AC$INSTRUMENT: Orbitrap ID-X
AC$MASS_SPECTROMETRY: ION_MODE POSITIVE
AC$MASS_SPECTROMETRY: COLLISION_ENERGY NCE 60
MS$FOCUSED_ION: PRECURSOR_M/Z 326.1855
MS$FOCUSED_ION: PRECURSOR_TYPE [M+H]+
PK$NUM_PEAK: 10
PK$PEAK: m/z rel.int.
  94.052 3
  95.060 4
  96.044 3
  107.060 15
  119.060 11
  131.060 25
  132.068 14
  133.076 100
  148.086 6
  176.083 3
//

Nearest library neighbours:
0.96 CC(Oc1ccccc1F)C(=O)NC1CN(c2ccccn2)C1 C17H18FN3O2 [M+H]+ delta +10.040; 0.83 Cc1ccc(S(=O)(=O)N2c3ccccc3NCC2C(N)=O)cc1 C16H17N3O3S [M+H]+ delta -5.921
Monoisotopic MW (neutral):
325.1790
Which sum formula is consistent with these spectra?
C19H23N3O2
Composition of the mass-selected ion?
C19H24N3O2+
Fragment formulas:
148.086 C8H10N3+; 133.076 C8H9N2+; 132.068 C8H8N2+; 131.060 C8H7N2+; 119.060 C7H7N2+; 107.060 C6H7N2+; 95.060 C5H7N2+
Moieties:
amide, benzene ring, pyridine
Any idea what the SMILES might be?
CC(C)c1ccc(OCC(=O)NC2CN(c3ccccn3)C2)cc1
